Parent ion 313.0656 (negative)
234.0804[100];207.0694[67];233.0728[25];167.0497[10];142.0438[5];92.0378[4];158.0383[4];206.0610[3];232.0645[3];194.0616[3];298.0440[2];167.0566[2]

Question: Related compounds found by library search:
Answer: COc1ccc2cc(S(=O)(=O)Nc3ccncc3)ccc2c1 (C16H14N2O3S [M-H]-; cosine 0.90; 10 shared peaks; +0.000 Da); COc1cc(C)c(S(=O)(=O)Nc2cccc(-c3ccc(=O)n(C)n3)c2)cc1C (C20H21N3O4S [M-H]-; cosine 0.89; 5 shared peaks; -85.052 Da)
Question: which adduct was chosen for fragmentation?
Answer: [M-H]-
Question: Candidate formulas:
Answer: C16H14N2O3S (+1.2 ppm), C14H19O4PS (-4.1 ppm), C10H16F2N2O5S (-6.1 ppm); 67 CHNOPSFCl formulas within 10 ppm
Question: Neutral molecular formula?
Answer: C16H14N2O3S
Question: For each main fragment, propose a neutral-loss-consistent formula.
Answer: 142.0438 C10H6O-, 92.0378 C5H4N2-
Question: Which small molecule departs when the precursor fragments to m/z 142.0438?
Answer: C6H7N2O2S
Question: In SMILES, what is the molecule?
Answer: COc1ccc(S(=O)(=O)Nc2ccncc2)c2ccccc12
Question: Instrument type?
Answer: Bruker timsTOF Pro 2
Question: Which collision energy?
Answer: 40 eV
Question: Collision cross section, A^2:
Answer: 171.7
